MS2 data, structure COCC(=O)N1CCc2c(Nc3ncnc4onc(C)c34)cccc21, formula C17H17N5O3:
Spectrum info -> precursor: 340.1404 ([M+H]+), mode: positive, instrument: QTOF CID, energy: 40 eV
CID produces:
m/z: 130.066 Int.: 100.0 = C9H8N+ | m/z: 280.120 Int.: 86.3 = C15H14N5O+ | m/z: 266.104 Int.: 69.0 = C14H12N5O+ | m/z: 239.093 Int.: 60.3 = C13H11N4O+ | m/z: 169.077 Int.: 58.8 | m/z: 253.110 Int.: 57.8 = C14H13N4O+ | m/z: 268.120 Int.: 49.3 = C14H14N5O+ | m/z: 210.103 Int.: 37.7 | m/z: 240.100 Int.: 36.9 | m/z: 241.107 Int.: 36.2 | m/z: 194.070 Int.: 34.8 | m/z: 157.076 Int.: 29.1 = C10H9N2+.
CCS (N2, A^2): 185.3
